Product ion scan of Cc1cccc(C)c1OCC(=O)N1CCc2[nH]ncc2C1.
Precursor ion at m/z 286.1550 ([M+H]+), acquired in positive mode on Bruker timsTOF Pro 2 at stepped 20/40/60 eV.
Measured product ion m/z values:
95.0606;0.59,
96.0684;0.34,
107.0608;0.45,
122.0716;1.00,
136.0875;0.37,
138.0793;0.35,
165.0900;0.40,
286.1556;0.87
CCS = 174.7
